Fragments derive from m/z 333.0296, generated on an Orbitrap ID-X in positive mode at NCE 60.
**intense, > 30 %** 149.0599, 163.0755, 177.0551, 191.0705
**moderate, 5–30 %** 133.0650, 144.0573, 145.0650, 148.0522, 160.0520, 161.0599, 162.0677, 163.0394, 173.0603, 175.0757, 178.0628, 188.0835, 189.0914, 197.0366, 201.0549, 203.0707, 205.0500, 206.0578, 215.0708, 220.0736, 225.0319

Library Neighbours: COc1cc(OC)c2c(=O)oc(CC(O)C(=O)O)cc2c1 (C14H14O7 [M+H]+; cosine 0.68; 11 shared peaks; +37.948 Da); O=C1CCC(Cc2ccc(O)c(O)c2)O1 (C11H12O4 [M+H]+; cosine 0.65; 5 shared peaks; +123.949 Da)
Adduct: [M+H]+
Formula: C14H14Cl2O5
Np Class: Shikimates and Phenylpropanoids / Coumarins
Smiles: OC(Cc1cc2cc(OC)cc(OC)c2c(=O)o1)C(Cl)Cl
Name: 3-(3,3-dichloro-2-hydroxypropyl)-6,8-dimethoxyisochromen-1-one
